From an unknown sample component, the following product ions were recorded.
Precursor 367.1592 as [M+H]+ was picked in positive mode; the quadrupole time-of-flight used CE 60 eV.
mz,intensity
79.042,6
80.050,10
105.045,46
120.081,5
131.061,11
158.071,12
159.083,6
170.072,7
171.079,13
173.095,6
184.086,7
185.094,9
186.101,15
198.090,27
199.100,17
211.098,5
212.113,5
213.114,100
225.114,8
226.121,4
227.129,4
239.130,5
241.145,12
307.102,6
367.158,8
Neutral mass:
366.1514
Looking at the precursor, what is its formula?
C20H23N4OS+
Formula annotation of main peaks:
241.145 C14H17N4+, 225.114 C13H13N4+, 213.114 C12H13N4+, 186.101 C11H12N3+, 158.071 C9H8N3+, 131.061 C8H7N2+, 105.045 C6H5N2+, 80.050 C5H6N+
Identify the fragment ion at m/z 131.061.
C8H7N2+
Neutral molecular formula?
C20H22N4OS
Canonical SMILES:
CCc1cc(N2CC(C)OC(c3ccsc3)C2)nc(-c2ccncc2)n1
